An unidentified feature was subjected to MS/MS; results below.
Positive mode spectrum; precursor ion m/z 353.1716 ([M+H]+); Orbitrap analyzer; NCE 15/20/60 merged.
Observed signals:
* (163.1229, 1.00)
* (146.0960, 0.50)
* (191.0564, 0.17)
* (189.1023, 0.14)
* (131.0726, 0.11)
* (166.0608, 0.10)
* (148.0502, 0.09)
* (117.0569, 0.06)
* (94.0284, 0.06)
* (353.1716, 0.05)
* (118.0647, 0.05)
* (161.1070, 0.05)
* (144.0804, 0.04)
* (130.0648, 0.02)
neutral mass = 352.1648
fragments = 191.0564 C8H7N4O2+; 189.1023 C11H13N2O+; 163.1229 C10H15N2+; 148.0502 C7H6N3O+; 146.0960 C10H12N+; 131.0726 C9H9N+; 117.0569 C8H7N+; 94.0284 C5H4NO+
formula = C18H20N6O2
groups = urea; pyridine; piperidine; furan
smiles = n1ccccc1C1CCN(C(=O)NCc2nc(-c3ccco3)n[nH]2)CC1
